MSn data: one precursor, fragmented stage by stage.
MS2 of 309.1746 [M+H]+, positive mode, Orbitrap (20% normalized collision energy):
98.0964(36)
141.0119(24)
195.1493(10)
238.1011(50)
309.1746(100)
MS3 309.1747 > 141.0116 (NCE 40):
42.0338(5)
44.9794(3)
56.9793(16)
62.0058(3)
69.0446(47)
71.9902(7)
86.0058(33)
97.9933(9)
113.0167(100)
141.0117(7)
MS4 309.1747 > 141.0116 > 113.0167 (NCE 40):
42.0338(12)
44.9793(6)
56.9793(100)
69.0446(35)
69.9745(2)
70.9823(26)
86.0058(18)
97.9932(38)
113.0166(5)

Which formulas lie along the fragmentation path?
C15H25N4OS+ -(C10H20N2)-> C5H5N2OS+ -(CO)-> C4H5N2S+
1. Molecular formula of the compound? C15H24N4OS
2. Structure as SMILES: CNc1ncc(C(=O)N2CCCC(N3CCCC3)CC2)s1
